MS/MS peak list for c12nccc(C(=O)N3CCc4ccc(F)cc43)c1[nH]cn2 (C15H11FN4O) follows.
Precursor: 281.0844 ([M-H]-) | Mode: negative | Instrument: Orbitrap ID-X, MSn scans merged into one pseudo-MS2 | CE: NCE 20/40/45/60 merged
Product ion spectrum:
- <5%: 41.998,238.079,263.074
- 5-30%: 41.014,50.003,91.030
- >30%: 118.041,281.084
